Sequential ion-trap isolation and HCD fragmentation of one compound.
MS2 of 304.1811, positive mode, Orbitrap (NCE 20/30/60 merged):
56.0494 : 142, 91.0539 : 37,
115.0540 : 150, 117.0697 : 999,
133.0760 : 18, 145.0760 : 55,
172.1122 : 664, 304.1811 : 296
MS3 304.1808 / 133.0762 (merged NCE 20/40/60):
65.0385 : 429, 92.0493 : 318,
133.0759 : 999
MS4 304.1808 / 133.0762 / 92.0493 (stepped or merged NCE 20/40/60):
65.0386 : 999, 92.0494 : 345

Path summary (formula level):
C20H22N3+, minus C12H13N gives C8H9N2+, minus C2H3N gives C6H6N+
1. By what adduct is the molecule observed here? [M+H]+
2. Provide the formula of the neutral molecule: C20H21N3
3. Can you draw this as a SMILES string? n1(C2CN(C3Cc4ccccc4C3)C2)c(C)nc2ccccc21
